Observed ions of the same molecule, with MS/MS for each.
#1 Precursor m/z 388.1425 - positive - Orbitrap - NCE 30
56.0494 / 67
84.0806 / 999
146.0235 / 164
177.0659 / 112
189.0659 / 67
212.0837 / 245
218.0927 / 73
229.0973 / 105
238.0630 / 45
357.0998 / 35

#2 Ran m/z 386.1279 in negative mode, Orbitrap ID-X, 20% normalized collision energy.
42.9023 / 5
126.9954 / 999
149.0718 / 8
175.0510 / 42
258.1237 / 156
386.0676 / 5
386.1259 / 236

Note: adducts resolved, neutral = 387.1352 from 388.1425 as [M+H]+, 387.1352 from 386.1279 as [M-H]-.
Question: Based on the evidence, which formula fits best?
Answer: C20H22ClN3O3
Question: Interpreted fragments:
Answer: from the [M-H]- precursor, 258.1237 C14H16N3O2-; 175.0510 C9H7N2O2-; 126.9954 C6H4ClO-
Question: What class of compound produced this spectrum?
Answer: N-phenylureas
Question: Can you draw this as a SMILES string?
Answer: CNC(=O)c1cccc(NC(=O)N2CCC(Oc3ccccc3Cl)CC2)c1
